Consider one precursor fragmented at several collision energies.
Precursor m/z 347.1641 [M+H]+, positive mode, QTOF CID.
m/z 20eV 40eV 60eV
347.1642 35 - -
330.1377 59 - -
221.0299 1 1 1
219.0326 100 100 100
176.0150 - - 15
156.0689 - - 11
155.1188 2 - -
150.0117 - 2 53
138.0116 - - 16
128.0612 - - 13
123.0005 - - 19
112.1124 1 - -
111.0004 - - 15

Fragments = 330.1377 C18H21ClN3O+, 219.0326 C11H8ClN2O+, 156.0689 C10H8N2+, 111.0004 C6H4Cl+
Formula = C18H23ClN4O
Smiles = C(=O)(c1cn(-c2ccc(Cl)cc2)nc1C)N1CCCC(C(C)N)C1
Name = 1-{1-[1-(4-chlorophenyl)-3-methyl-1H-pyrazole-4-carbonyl]piperidin-3-yl}ethan-1-amine
